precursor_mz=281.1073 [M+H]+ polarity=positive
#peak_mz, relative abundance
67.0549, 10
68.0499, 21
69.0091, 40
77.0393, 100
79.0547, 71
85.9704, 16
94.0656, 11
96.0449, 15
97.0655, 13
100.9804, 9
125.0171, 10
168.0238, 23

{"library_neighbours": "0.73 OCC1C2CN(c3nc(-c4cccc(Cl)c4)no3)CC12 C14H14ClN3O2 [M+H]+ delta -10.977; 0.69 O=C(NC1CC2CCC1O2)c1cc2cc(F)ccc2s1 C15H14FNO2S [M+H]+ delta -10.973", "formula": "C12H16N4O2S", "fragments": "79.0547 C6H7+; 77.0393 C6H5+; 69.0091 C2HN2O+", "smiles": "O=C(Nc1nnc(C2CC2)s1)N1CC2CC(O)C1C2", "instrument": "Bruker timsTOF Pro 2", "collision_energy": "60 eV", "ccs": "166.6"}
